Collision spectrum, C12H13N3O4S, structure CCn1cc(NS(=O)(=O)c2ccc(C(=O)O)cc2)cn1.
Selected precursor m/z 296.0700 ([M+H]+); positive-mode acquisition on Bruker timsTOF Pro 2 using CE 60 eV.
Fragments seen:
    96.056 (100) <C4H6N3+>
    69.045 (40) <C3H5N2+>
    110.072 (8) <C5H8N3+>
    83.059 (5) <C4H7N2+>
Ion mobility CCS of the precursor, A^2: 172.3
